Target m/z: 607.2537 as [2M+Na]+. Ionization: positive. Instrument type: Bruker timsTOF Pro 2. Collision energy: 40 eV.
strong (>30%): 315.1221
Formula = C17H16N4O
Fragments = 315.1221 C17H16N4NaO+
